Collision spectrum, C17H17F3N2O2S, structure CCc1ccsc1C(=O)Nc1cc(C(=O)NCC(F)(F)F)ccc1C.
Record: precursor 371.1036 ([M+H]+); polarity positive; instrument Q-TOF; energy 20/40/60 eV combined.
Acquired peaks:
139.022	999	C7H7OS+
272.075	565	C15H14NO2S+
371.104	403	C17H18F3N2O2S+
111.027	184	C6H7S+
97.011	85	C5H5S+
77.039	78	C6H5+
113.042	67	C6H9S+
259.070	65
141.018	55
246.095	51
85.011	45	C4H5S+
274.072	38
121.011	30
67.055	23
117.034	21
216.057	20
